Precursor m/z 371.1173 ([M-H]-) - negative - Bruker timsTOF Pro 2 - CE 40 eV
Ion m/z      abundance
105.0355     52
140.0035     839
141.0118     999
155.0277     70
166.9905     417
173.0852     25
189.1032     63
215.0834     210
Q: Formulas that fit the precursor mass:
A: C20H21ClN2O3 (+1.4 ppm), C16H27Cl2FO4 (-6.6 ppm), C16H22F5O2P (-8.5 ppm); 113 CHNOPSFCl formulas within 10 ppm
Q: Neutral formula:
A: C20H21ClN2O3
Q: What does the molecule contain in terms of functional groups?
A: amide; methoxy; benzene ring; aryl chloride
Q: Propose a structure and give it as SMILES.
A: COc1ccc(Cl)cc1CC(=O)NCc1cccc(NC(=O)C2CC2)c1
